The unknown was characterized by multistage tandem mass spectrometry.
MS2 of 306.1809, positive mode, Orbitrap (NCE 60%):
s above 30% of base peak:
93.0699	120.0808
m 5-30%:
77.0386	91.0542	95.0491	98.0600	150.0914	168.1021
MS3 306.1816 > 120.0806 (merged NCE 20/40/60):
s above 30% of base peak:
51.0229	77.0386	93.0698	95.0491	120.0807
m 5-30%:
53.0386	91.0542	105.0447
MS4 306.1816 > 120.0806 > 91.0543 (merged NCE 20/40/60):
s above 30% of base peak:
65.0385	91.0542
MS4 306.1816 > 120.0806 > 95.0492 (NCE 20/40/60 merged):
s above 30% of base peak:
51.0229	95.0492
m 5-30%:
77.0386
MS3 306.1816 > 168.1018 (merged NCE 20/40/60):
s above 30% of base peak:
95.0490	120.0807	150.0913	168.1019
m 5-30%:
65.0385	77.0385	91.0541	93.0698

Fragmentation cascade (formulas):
C16H24N3O3+ -(C8H14N2O3)-> C8H10N+ -(CH3N)-> C7H7+
The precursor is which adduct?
[M+H]+
Formula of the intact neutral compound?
C16H23N3O3
Putative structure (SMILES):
COc1c(C)cnc(CN(C)C(=O)C2CC(=O)N(C)C2)c1C
